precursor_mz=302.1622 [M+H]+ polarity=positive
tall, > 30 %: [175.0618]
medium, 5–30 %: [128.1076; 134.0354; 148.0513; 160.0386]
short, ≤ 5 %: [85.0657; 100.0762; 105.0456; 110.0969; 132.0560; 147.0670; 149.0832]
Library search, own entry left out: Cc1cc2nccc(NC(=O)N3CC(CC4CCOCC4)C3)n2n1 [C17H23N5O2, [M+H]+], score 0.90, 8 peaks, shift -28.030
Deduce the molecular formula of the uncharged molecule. C15H19N5O2
Detected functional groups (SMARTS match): urea; pyrazole; pyrimidine
Compound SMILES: Cc1cc2nccc(NC(=O)N3CCOCC4(CC4)C3)n2n1
Instrument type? Bruker timsTOF Pro 2
Energy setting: 40 eV
CCS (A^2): 172.6
